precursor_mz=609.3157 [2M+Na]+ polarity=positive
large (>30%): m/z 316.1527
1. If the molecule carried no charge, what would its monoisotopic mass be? 293.1627
2. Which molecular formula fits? C16H23NO4
3. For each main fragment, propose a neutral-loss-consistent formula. 316.1527 C16H23NNaO4+
4. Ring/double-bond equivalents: 6
5. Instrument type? Bruker timsTOF Pro 2
6. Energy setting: 20 eV
7. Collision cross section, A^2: 241.4
